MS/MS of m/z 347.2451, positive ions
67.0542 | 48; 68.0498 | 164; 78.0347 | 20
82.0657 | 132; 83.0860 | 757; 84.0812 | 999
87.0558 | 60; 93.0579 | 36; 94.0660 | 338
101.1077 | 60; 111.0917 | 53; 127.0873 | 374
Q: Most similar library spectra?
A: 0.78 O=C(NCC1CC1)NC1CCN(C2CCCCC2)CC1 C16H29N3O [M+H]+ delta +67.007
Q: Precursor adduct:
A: [M+H]+
Q: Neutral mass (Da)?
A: 346.2369
Q: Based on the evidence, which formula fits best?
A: C19H30N4O2
Q: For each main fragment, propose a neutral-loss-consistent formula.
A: 127.0873 C6H11N2O+; 101.1077 C5H13N2+; 94.0660 C6H8N+; 87.0558 C3H7N2O+; 84.0812 C5H10N+; 83.0860 C6H11+; 82.0657 C5H8N+; 68.0498 C4H6N+
Q: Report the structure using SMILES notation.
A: C(=O)(NCCn1cccc1)NC1CCN(C(=O)C2CCCCC2)CC1
Q: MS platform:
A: Bruker timsTOF Pro 2
Q: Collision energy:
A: 60 eV
Q: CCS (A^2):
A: 184.9
